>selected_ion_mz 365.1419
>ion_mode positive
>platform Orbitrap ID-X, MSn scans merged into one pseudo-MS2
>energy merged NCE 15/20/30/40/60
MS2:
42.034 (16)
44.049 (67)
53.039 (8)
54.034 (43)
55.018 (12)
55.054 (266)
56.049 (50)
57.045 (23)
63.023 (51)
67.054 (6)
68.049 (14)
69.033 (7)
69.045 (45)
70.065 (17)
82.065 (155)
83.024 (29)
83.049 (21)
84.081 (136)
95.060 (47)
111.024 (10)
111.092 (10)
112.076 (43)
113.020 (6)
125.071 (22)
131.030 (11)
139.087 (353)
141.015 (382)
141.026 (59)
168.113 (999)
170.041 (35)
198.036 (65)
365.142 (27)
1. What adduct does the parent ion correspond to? [M+H]+
2. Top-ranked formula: C17H18F2N4O3
3. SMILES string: C(=O)(NCC(=O)N1CCCC(c2nc(C)no2)C1)c1ccc(F)c(F)c1
